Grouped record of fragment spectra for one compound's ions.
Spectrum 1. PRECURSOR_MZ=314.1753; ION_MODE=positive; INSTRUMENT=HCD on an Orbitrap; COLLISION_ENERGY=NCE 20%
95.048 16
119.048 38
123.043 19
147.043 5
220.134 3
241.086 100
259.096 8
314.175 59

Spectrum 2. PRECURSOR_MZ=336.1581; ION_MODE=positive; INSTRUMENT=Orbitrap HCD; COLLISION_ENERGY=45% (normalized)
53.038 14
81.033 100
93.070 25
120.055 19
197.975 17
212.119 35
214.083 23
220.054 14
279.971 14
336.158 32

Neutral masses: 313.1680 from 314.1753 as [M+H]+; 313.1689 from 336.1581 as [M+Na]+.
FORMULA	C19H23NO3
FRAGMENTS	from the [M+Na]+ precursor, 93.070 C7H9+; 81.033 C5H5O+; 53.038 C4H5+
SMILES	CCN(CC)C(=O)c1ccccc1OCCOc1ccccc1
